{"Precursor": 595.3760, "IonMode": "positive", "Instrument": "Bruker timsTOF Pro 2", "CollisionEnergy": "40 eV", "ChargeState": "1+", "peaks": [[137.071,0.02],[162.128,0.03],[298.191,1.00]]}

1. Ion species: [2M+H]+
2. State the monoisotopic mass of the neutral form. 297.1841
3. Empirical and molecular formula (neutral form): C18H23N3O
4. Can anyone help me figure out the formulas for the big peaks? 298.191 C18H24N3O+
5. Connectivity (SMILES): c1(C)[nH]nc(C)c1CC(=O)N1CCCC1c1ccc(C)cc1
